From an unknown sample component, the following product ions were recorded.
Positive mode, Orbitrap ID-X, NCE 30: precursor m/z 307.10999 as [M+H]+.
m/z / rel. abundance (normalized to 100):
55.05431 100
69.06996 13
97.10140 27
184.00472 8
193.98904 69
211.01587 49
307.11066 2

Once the [M+H]+ adduct is accounted for, M = 307.10999 - 1.0073 = 306.1027 Da.
Note: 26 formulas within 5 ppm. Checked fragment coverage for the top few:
C15H15FN2O4 +3.7 ppm, 100%
C12H20Cl2N4O +4.2 ppm, 100%
C13H17F3N2OS +4.4 ppm, 100%
C11H20ClN4O2P +4.8 ppm, 100%
The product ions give C13H17F3N2OS and C15H15FN2O4 the same support; formula: C13H17F3N2OS (+4.4 ppm, RDBE 5).
Explaining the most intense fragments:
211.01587 C6H6F3N2OS+, loss of C7H12
193.98904 C6H3F3NOS+, loss of C7H15N
97.10140 C7H13+, loss of C6H5F3N2OS
69.06996 C5H9+, loss of C8H9F3N2OS
55.05431 C4H7+, loss of C9H11F3N2OS
With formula C13H17F3N2OS, the structure that explains the spectrum is CCC1(CNC(=O)Cc2nc(C(F)(F)F)cs2)CCC1.
